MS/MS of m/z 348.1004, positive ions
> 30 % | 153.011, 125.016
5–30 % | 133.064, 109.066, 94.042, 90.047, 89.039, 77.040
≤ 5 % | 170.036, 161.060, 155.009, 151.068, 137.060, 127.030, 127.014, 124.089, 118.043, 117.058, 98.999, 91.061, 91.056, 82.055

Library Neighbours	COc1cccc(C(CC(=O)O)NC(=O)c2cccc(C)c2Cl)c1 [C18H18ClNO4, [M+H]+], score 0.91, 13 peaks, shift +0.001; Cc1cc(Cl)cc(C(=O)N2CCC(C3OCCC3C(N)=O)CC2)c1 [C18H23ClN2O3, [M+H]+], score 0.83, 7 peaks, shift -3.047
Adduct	[M+H]+
Candidate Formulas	C18H18ClNO4 (+2.0 ppm), C19H19ClFNS (+5.9 ppm), C13H24ClF2NOS2 (-7.1 ppm); 88 CHNOPSFCl formulas within 10 ppm
Formula	C18H18ClNO4
Precursor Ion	C18H19ClNO4+
Smiles	COc1cccc(C(CC(=O)O)NC(=O)c2ccc(Cl)cc2C)c1
Instrument	Bruker timsTOF Pro 2
Collision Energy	60 eV
Ccs	262.2
